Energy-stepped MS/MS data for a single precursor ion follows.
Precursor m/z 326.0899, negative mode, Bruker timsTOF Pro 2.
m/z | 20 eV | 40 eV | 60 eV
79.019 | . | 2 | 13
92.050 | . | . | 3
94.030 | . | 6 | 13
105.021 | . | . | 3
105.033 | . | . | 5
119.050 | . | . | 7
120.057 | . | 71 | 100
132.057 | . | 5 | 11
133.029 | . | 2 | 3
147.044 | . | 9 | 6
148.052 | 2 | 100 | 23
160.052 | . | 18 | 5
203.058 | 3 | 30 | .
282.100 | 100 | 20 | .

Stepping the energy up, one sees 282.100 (C14H12N5O2-) lose its lead to 120.057 (C6H6N3-).
{"adduct": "[M-H]-", "fragments": "282.100 C14H12N5O2-, 203.058 C9H7N4O2-, 160.052 C8H6N3O-, 148.052 C7H6N3O-, 132.057 C7H6N3-, 120.057 C6H6N3-, 94.030 C5H4NO-", "formula": "C15H13N5O4", "smiles": "O=C(O)c1cccc(C(=O)NCCc2nnc(-c3ccco3)[nH]2)n1"}
